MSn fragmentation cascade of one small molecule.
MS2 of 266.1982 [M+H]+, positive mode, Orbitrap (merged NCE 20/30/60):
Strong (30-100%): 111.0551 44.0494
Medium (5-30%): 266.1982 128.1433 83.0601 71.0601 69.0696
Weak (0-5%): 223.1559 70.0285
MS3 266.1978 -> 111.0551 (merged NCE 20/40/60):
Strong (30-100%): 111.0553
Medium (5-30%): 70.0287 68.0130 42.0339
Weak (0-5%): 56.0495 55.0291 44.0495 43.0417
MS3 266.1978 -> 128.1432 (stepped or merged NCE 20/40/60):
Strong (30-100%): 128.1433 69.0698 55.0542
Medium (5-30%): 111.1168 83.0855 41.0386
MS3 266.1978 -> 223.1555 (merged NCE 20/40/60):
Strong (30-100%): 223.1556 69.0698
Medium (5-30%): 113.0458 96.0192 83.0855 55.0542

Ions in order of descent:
C13H24N5O+ -(C5H6N4O)-> C8H18N+
C13H24N5O+ -(C2H5N)-> C11H19N4O+
{"formula": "C13H23N5O", "smiles": "NCCn1cc(C(=O)NCCC2CCCCC2)nn1"}
